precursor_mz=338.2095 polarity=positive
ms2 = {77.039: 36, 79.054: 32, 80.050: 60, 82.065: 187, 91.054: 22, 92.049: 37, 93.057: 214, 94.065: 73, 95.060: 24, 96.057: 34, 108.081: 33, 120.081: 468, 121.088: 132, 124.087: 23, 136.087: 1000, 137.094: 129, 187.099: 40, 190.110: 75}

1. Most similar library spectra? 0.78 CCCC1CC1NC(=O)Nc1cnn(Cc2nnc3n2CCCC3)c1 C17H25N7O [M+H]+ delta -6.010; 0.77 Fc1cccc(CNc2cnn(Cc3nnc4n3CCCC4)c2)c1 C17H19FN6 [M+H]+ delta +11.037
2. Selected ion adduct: [M+H]+
3. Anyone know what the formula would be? C18H23N7
4. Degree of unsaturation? 11
5. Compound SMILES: Cc1cnccc1C(C)Nc1cnn(Cc2nnc3n2CCCC3)c1
6. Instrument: Bruker timsTOF Pro 2
7. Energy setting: 60 eV
8. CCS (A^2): 174.9
